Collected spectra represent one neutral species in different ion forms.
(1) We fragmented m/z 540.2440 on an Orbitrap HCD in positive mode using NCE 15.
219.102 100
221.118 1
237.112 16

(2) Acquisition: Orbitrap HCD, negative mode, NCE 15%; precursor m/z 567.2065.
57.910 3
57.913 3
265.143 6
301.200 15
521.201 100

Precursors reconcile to 522.2102 from 540.2440 as [M+NH4]+, 522.2083 from 567.2065 as [M+HCOO]-.
1. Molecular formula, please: C26H34O11
2. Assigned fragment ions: from the [M+HCOO]- precursor, 521.201 C26H33O11-; 265.143 C15H21O4-
3. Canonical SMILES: COc1cc(C2c3cc(O)c(OC)cc3CC(COC3OC(CO)C(O)C(O)C3O)C2CO)ccc1O
